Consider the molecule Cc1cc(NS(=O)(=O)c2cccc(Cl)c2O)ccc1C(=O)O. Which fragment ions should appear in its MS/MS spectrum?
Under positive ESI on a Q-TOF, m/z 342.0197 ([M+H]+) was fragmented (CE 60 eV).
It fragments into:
ions <- data.frame(mz = c(151.0669, 136.0713, 134.0598, 133.0518, 123.0651, 114.9939, 107.0680, 106.0698, 106.0649, 105.0570, 104.0487, 79.0563, 79.0546, 79.0423, 77.0385, 70.9969),
  intensity = c(3, 4, 100, 27, 4, 4, 13, 4, 20, 14, 3, 4, 5, 3, 10, 3),
  label = c(NA, NA, "C8H8NO+", NA, NA, NA, NA, NA, "C7H8N+", "C7H7N+", "C7H6N+", NA, "C6H7+", NA, "C6H5+", NA))
